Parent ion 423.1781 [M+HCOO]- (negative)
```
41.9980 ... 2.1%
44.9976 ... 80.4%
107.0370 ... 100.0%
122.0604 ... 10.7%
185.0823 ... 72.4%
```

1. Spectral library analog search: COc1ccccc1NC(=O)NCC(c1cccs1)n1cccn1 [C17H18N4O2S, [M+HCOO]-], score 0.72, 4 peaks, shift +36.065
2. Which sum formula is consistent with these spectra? C20H22N6O2
3. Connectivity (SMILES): COc1ccccc1NC(=O)NCCn1nc(-c2cnccn2)cc1C1CC1
4. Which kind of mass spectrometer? Orbitrap ID-X
5. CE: NCE 60
